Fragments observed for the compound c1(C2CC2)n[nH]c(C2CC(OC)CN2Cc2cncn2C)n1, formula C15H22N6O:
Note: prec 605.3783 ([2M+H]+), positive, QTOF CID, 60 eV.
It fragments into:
83.061 7 C4H7N2+
95.061 100 C5H7N2+
96.058 6 C4H6N3+
97.075 5 C5H9N2+
136.089 5
162.104 8 C9H12N3+
175.098 16 C9H11N4+
189.115 18 C10H13N4+
194.129 7 C10H16N3O+
204.124 9
207.125 45 C10H15N4O+
221.141 45 C11H17N4O+
221.152 7 C10H17N6+
303.193 6 C15H23N6O+
CCS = 254.6
